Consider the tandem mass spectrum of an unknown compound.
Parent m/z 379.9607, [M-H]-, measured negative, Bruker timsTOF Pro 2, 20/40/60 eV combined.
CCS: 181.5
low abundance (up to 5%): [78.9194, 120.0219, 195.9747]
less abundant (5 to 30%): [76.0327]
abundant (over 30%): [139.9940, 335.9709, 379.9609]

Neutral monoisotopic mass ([M-H]-): 379.9607 + 1.0073 = 380.9680 Da
The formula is C15H12BrNO4S (+2.5 ppm, RDBE 10).
Top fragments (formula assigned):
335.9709 C14H11BrNO2S-, loss of carbon dioxide (CO2)
139.9940 C6H4O2S-, loss of C9H7BrNO2
78.9194 Br-, loss of C15H11NO4S; bromide
76.0327 C6H4-, loss of C9H7BrNO4S
The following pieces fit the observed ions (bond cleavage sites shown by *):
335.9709 *c1ccc(S(=O)(=O)N2CCc3cc(Br)ccc32)cc1
139.9940 *c1ccc(S(*)(=O)=O)cc1
76.0327 *c1ccc(*)cc1
What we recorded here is 4-[(5-bromo-2,3-dihydro-1H-indol-1-yl)sulfonyl]benzoic acid, with formula C15H12BrNO4S and SMILES c1cc2c(cc1Br)CCN2S(=O)(=O)c1ccc(C(=O)O)cc1.
